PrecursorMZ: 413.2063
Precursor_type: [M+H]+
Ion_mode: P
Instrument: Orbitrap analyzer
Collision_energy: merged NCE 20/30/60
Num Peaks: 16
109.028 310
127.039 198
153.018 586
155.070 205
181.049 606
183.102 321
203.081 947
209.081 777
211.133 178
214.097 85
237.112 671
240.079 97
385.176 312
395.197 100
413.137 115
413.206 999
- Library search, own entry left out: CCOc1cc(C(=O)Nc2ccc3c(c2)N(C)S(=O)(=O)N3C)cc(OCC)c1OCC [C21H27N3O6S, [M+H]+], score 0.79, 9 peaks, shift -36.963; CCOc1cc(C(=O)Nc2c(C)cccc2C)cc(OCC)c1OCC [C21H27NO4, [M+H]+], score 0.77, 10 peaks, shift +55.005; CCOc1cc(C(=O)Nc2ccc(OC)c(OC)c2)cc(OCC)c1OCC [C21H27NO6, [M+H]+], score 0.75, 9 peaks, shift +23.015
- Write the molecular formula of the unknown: C23H28N2O5
- Which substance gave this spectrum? 3,4,5-triethoxy-N-[3-(2-oxopyrrolidin-1-yl)phenyl]benzamide
- Resolved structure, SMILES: CCOc1cc(C(=O)Nc2cccc(N3CCCC3=O)c2)cc(OCC)c1OCC
